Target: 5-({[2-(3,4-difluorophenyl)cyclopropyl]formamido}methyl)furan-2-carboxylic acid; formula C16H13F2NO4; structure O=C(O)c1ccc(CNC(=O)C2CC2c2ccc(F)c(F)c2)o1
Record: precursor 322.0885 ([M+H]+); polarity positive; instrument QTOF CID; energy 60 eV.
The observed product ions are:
strong (>30%): 79.0182 [C5H3O+] 97.0288 [C5H5O2+] 125.0239 [C6H5O3+] 127.0358 [C7H5F2+] 133.0454 [C9H6F+] 163.0359 [C10H5F2+]
medium (5-30%): 69.0338 [C4H5O+] 143.0297 [C10H4F+] 151.0360 [C9H5F2+] 153.0518 [C9H7F2+]
weak (<5%): 81.0342 101.0199 123.0233 180.0385 [C10H6F2O+]
